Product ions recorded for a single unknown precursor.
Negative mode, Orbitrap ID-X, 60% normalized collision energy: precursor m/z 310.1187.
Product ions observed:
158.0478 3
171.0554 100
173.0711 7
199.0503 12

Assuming [M-H]-, what neutral mass results? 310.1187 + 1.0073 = 311.1260 Da.
Q: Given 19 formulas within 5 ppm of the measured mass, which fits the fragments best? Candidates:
C11H18N7O2P +0.1 ppm, 100%
C12H18ClN7O -0.5 ppm, 100%
C10H14FN9O2 +1.7 ppm, 100%
C17H17N3O3 -3.3 ppm, 100%
C8H19FN7O3P -3.6 ppm, 100%
Candidate C17H17N3O3 preferred (-3.3 ppm, RDBE 11); candidates such as C11H18N7O2P achieve the same coverage only with more heteroatom kinds.
Product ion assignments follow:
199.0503 C11H7N2O2-, loss of C6H9NO
173.0711 C10H9N2O-, loss of C7H7NO2
171.0554 C10H7N2O-, loss of C7H9NO2
The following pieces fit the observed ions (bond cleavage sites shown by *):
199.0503 *C(=O)CCc1nc(=O)c2ccccc2[nH]1
173.0711 *CCc1nc(=O)c2ccccc2[nH]1
171.0554 *CCc1nc(=O)c2ccccc2[nH]1
Structure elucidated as O=C(CCc1nc(=O)c2ccccc2[nH]1)NCCc1ccco1; its formula is C17H17N3O3.
